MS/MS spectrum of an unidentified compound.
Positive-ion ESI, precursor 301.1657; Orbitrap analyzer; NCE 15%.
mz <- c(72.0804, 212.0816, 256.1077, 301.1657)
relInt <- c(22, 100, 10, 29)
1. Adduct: [M+H]+
2. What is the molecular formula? C16H20N4O2
3. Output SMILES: Cc1nn2c3ccccc3n(C)c2c1C(=O)OCCN(C)C
